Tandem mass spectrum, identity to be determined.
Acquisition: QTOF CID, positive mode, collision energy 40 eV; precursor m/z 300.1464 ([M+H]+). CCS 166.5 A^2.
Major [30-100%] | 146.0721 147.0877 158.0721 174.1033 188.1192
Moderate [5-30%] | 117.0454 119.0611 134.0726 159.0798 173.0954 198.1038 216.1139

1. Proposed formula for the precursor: C15H18N5O2+
2. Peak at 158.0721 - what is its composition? C9H8N3+
3. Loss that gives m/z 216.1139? C3H4N2O
4. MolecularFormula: C15H17N5O2
5. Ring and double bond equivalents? 10
6. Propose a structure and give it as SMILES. c1(N2CC(C)OC(c3nnc(C)o3)C2)nc(C)ccc1C#N
